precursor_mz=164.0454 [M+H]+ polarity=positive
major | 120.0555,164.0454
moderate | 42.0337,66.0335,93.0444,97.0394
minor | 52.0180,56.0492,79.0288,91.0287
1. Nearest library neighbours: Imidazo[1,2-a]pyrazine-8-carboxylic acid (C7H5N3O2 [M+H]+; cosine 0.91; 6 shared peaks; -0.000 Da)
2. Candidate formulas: C7H5N3O2 (-0.3 ppm)
3. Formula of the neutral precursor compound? C7H5N3O2
4. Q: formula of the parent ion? C7H6N3O2+
5. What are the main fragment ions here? 120.0555 C6H6N3+
6. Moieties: carboxylic acid; imidazole
7. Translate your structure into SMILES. O=C(O)c1cnc2cccnn12
8. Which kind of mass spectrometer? Orbitrap ID-X
9. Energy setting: stepped or merged NCE 20/30/60
